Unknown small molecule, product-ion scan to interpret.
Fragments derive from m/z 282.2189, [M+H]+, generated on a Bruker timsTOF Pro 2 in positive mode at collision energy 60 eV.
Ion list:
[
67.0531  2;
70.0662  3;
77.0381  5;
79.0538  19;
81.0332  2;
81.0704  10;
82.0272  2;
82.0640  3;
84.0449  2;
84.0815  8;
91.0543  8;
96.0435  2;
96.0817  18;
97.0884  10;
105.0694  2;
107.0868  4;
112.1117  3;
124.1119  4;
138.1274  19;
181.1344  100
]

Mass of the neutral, [M+H]+ basis: 282.2189 - 1.0073 = 281.2116 Da
6 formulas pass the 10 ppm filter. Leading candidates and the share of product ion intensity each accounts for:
C8H27N9S +2.2 ppm, 55%
C15H27N3O2 +4.6 ppm, 100%
C20H27N -9.7 ppm, 52%
m/z 138.1274: C9H16N+ (C15H27N3O2); unassigned (C8H27N9S).
Highest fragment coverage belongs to C15H27N3O2, which deviates by +4.6 ppm and has RDBE 4.
Peak-by-peak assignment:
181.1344 C10H17N2O+, loss of C5H11NO
138.1274 C9H16N+, loss of C6H12N2O2
97.0884 C6H11N+, loss of C9H17N2O2
96.0817 C6H10N+, loss of C9H18N2O2
91.0543 C7H7+, loss of C8H21N3O2
84.0815 C5H10N+, loss of C10H18N2O2; tetrahydropyridinium (piperidine type)
81.0704 C6H9+, loss of C9H19N3O2
79.0538 C6H7+, loss of C9H21N3O2
77.0381 C6H5+, loss of C9H23N3O2
In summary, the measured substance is CN1C2CCCC1CC(NC(=O)N1CCCC(O)C1)C2, of composition C15H27N3O2.
